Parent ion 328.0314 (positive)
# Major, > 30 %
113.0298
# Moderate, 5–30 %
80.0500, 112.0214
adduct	[M+H]+
formula	C13H13NO5S2
precursor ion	C13H14NO5S2+
fragments	113.0298 C5H7NS+, 112.0214 C5H6NS+
smiles	Cc1cc(C(=O)O)c(O)c(S(=O)(=O)Nc2cscc2C)c1
instrument	Bruker timsTOF Pro 2
collision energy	40 eV
